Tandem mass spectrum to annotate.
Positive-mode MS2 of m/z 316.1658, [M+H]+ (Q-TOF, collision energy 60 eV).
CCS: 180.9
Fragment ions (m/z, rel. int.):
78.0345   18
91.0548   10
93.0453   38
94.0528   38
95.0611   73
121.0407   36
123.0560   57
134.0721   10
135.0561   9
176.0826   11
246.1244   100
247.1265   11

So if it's [M+H]+, the molecule itself is 316.1658 - 1.0073 = 315.1585 Da.
Taking C17H21N3O3 from the 35 candidates at 10 ppm (+0.7 ppm error, RDBE 9).
Subformula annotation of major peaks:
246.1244 C13H16N3O2+, loss of C4H6O
176.0826 C9H10N3O+, loss of C8H12O2
134.0721 C7H8N3+, loss of C10H14O3
123.0560 C6H7N2O+, loss of C11H15NO2
121.0407 C6H5N2O+, loss of C11H17NO2
95.0611 C5H7N2+, loss of C12H15NO3
94.0528 C5H6N2+, loss of C12H16NO3
93.0453 C5H5N2+, loss of C12H17NO3
78.0345 C5H4N+, loss of C12H18N2O3
Bond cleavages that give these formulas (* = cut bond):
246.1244 *N(CC1(*)CCC1)C(=O)c1ccnc(NC(C)=O)c1
95.0611 *Nc1cc(*)ccn1
94.0528 *Nc1cc(*)ccn1
93.0453 *Nc1cc(*)ccn1
What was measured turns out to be CC(=O)Nc1cc(C(=O)N2CC3(CCC3)C3COCC32)ccn1, i.e. C17H21N3O3.
